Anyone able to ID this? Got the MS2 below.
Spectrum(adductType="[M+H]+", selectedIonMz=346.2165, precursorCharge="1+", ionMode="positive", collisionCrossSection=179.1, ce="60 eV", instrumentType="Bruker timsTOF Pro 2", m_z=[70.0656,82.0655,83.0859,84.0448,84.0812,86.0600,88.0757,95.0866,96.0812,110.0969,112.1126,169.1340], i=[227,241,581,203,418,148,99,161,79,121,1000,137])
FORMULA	C16H31N3O3S
GROUPS	tertiary amine; sulfonamide; piperidine; morpholine
NAME	4-{1-[(3,3-dimethylpiperidin-1-yl)sulfonyl]piperidin-4-yl}morpholine
SMILES	CC1(C)CCCN(S(=O)(=O)N2CCC(N3CCOCC3)CC2)C1
